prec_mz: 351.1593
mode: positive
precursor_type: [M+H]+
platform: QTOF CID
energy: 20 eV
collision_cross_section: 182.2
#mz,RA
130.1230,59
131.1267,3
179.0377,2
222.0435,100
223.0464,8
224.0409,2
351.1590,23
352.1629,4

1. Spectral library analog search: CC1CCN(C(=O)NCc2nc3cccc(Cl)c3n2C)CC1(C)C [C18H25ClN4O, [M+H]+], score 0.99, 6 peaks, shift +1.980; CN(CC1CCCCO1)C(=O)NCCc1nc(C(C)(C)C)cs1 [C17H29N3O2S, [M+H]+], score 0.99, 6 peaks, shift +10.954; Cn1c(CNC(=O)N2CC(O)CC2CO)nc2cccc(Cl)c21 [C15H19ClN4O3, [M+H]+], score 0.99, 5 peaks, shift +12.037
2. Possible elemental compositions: C17H23ClN4O2 (+3.1 ppm), C17H22F4O3 (+4.3 ppm), C20H19FN4O (-6.5 ppm), C11H23F4N4O2P (+7.3 ppm); 66 CHNOPSFCl formulas within 10 ppm
3. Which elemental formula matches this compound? C17H23ClN4O2
4. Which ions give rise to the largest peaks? 222.0435 C10H9ClN3O+; 130.1230 C7H16NO+
5. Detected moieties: alcohol, urea, benzene ring, piperidine, imidazole, aryl chloride
6. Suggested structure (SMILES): Cn1c(CNC(=O)N2CCCC(C)(CO)C2)nc2cccc(Cl)c21
7. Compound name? N-[(7-chloro-1-methyl-1H-1,3-benzodiazol-2-yl)methyl]-3-(hydroxymethyl)-3-methylpiperidine-1-carboxamide
